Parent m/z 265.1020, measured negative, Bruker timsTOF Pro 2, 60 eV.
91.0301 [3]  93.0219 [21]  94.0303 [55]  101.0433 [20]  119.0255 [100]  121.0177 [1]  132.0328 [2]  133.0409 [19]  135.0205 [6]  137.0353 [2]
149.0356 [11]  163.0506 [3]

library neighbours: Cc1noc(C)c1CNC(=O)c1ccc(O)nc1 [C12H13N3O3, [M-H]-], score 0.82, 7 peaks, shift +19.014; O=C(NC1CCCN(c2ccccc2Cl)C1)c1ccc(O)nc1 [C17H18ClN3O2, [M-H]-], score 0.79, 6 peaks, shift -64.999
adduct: [M-H]-
candidate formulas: C13H18N2O2S (+1.4 ppm), C12H20ClFO3 (+2.9 ppm), C11H20FO4P (+3.6 ppm), C11H23O3PS (-4.8 ppm), C10H16F2N2O4 (+5.5 ppm); 21 CHNOPSFCl formulas within 10 ppm
formula: C13H18N2O2S
groups: amide; thioether; pyridine
smiles: O=C(NCCSC1CCCC1)c1ccc(O)nc1
